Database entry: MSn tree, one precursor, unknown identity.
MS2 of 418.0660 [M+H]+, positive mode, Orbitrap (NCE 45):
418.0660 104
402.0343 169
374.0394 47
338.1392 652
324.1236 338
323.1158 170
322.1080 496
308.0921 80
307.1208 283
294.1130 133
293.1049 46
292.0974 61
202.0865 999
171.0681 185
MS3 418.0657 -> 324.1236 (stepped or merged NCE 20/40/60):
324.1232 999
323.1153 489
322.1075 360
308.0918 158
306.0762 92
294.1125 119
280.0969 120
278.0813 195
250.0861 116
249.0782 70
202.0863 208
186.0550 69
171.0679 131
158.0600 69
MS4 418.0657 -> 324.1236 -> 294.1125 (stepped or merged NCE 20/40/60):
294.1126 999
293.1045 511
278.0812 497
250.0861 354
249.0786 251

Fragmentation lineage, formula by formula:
C20H21BrNO4+ -(CH3Br)-> C19H18NO4+ -(CH2O)-> C18H16NO3+
formula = C20H20BrNO4
smiles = COc1cc2c(Cc3cc(OC)c(OC)cc3Br)nccc2cc1OC
